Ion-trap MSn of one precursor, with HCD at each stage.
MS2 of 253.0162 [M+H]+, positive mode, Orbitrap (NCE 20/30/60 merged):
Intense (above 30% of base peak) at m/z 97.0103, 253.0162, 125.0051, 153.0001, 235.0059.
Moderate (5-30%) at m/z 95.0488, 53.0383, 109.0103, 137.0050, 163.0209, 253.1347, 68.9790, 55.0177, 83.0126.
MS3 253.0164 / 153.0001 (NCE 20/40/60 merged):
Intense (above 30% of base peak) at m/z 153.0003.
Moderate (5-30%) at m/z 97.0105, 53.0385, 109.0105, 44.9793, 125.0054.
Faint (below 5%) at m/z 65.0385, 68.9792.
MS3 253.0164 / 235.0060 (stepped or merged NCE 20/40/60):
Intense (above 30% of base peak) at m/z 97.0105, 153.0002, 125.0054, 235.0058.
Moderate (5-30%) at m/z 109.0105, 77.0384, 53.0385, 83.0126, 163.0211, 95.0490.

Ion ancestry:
C11H9O5S+, minus H2O gives C11H7O4S+
{"formula": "C11H8O5S", "smiles": "O=C(O)c1ccoc1S(=O)(=O)c1ccccc1"}
